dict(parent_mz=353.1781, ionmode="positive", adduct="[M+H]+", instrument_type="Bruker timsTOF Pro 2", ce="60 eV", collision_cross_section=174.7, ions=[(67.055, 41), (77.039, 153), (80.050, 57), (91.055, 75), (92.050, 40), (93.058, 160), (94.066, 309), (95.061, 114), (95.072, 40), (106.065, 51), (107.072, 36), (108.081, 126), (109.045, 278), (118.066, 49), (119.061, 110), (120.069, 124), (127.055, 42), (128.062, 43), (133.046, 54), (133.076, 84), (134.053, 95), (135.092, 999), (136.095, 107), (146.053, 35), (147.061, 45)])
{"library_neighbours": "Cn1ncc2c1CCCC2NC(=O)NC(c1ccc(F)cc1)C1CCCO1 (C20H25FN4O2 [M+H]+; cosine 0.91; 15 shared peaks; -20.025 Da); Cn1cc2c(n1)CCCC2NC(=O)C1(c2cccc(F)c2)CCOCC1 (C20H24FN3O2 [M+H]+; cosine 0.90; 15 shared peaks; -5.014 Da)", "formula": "C20H21FN4O", "precursor_ion": "C20H22FN4O+", "groups": "benzene ring, pyrazole, aryl fluoride", "name": "6-{3-[1-(5-fluoro-2-methylphenyl)cyclopropyl]-1,2,4-oxadiazol-5-yl}-1-methyl-4,5,6,7-tetrahydro-1H-indazole", "smiles": "C1CC1(c1noc(C2CCc3cnn(C)c3C2)n1)c1cc(F)ccc1C"}
